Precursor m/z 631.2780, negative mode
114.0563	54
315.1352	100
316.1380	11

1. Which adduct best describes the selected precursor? [2M-H]-
2. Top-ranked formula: C17H20N2O4
3. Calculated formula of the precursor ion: C34H39N4O8-
4. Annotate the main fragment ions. 315.1352 C17H19N2O4-; 114.0563 C5H8NO2-
5. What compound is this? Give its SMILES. O=C(O)C1CCCN1C(=O)Cc1ccc(N2CCCC2=O)cc1
6. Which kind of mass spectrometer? Bruker timsTOF Pro 2
7. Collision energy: stepped 20/40/60 eV
8. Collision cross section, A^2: 237.9
